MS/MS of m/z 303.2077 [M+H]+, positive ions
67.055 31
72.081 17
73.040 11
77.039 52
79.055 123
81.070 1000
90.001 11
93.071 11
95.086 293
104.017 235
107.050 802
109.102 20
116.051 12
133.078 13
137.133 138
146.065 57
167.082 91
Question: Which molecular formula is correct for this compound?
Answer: C18H26N2O2
Question: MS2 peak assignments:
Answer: 167.082 C8H11N2O2+, 137.133 C10H17+, 107.050 C7H7O+, 95.086 C7H11+, 81.070 C6H9+, 79.055 C6H7+, 77.039 C6H5+, 67.055 C5H7+
Question: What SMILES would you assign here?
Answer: CC1(C)C2CCC1(C)C(NC(=O)NCc1cccc(O)c1)C2
Question: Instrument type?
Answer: Bruker timsTOF Pro 2
Question: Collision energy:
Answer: 40 eV
Question: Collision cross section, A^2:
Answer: 176.4
